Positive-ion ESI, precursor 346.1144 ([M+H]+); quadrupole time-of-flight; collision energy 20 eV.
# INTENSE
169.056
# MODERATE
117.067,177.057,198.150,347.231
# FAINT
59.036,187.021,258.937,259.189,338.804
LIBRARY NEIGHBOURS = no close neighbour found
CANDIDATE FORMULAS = C13H17F2N5O2S (+0.1 ppm), C11H11F4N9 (-0.7 ppm), C15H23NO4S2 (+0.8 ppm), C17H22Cl2FNO (+2.5 ppm), C20H21Cl2N (+5.8 ppm); 73 CHNOPSFCl formulas within 10 ppm
FORMULA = C15H23NO4S2
SMILES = O=S(=O)(CCC1CCOCC1)N1CCOC(c2cccs2)C1
